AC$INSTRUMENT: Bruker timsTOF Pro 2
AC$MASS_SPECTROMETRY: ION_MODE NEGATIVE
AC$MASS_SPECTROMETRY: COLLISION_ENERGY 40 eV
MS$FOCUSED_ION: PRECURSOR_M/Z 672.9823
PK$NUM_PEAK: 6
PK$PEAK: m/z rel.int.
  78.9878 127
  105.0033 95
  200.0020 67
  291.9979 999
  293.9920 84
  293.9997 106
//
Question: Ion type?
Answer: [2M-H]-
Question: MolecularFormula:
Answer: C12H13Cl2NO4S
Question: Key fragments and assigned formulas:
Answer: 291.9979 C11H12Cl2NO2S-; 105.0033 C3H5O2S-; 78.9878 CH3O2S-
Question: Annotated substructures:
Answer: carboxylic acid; sulfone; tertiary amine; benzene ring; aryl chloride
Question: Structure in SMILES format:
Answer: O=C(O)C(c1cccc(Cl)c1Cl)N1CCS(=O)(=O)CC1
